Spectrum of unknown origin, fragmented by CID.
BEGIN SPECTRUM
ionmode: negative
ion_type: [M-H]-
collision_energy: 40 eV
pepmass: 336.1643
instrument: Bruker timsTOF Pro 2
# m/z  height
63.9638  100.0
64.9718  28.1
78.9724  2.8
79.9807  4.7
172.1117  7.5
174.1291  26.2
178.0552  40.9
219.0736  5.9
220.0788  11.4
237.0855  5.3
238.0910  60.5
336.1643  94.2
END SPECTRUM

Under [M-H]-, neutral M equals 336.1643 + 1.0073 = 337.1716 Da.
Even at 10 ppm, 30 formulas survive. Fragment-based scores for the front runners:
C18H27NO3S +1.2 ppm, 96%
C12H28N5O2PS +4.3 ppm, 86%
C11H24FN7O2S +5.8 ppm, 86%
On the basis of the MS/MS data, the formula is C18H27NO3S (+1.2 ppm; 6 rings and double bonds).
Annotated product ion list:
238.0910 C12H16NO2S-, loss of C6H10O
237.0855 C12H15NO2S-, loss of C6H11O
219.0736 C12H13NOS-, loss of C6H13O2
178.0552 C6H12NO3S-, loss of C12H14
174.1291 C12H16N-, loss of C6H10O3S
64.9718 HO2S-, loss of C18H25NO
63.9638 O2S-, loss of C18H26NO
Annotated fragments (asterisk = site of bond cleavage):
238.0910 *S(=O)(=O)NC1CCCC1Cc1ccccc1
237.0855 *S(=O)(=O)NC1CCCC1Cc1ccccc1
178.0552 *NS(=O)(=O)CC1CCOCC1
174.1291 *NC1CCCC1Cc1ccccc1
These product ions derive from O=S(=O)(CC1CCOCC1)NC1CCCC1Cc1ccccc1, molecular formula C18H27NO3S.
